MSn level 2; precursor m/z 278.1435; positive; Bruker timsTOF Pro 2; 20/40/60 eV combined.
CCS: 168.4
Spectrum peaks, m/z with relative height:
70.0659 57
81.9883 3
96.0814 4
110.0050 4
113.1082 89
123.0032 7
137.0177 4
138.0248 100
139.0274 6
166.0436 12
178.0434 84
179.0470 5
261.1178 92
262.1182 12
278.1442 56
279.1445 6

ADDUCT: [M+H]+
FORMULA: C13H19N5S
SMILES: Cn1cc(-c2csc(CN3CCC(N)CC3)n2)cn1
